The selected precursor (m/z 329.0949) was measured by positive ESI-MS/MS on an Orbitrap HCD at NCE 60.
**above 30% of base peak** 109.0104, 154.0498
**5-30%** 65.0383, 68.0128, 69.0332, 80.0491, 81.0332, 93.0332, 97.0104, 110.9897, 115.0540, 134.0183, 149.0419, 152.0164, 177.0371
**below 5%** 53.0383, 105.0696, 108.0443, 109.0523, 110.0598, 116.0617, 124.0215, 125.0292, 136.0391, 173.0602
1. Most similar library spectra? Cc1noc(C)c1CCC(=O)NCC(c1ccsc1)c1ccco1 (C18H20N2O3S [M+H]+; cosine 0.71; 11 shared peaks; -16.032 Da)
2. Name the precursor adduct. [M+H]+
3. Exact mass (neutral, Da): 328.0882
4. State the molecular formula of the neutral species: C17H16N2O3S
5. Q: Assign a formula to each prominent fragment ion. 109.0104 C6H5S+, 93.0332 C6H5O+, 69.0332 C4H5O+
6. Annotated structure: c1c(C(=O)NCC(c2ccco2)c2cccs2)noc1C1CC1
7. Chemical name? 5-cyclopropyl-N-[2-(furan-2-yl)-2-(thiophen-2-yl)ethyl]-1,2-oxazole-3-carboxamide
